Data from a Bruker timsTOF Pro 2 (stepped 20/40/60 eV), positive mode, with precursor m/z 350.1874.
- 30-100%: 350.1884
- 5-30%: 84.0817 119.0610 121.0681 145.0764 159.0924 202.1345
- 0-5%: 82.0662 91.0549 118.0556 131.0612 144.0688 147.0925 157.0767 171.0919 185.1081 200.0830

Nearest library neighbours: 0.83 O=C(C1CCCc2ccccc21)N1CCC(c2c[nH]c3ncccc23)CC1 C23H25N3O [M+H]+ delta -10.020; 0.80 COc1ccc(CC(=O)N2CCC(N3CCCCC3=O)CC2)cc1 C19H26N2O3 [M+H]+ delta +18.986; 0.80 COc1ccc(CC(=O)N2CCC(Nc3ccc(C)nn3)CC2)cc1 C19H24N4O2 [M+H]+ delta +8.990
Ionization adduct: [M+H]+
Neutral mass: 349.1790
Formula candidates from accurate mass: C21H23N3O2 (+3.1 ppm), C13H24F5N3O2 (+3.6 ppm), C18H27ClF3N (+4.9 ppm); 38 CHNOPSFCl formulas within 10 ppm
Which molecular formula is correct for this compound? C21H23N3O2
Fragment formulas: 202.1345 C12H16N3+, 159.0924 C10H11N2+, 145.0764 C9H9N2+, 119.0610 C7H7N2+, 84.0817 C5H10N+
Which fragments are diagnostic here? 91.0549 = benzyl/tropylium; 84.0817 = tetrahydropyridinium (piperidine type)
DBE: 12
Propose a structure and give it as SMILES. COc1cccc(CC(=O)N2CCC(c3c[nH]c4ncccc34)CC2)c1
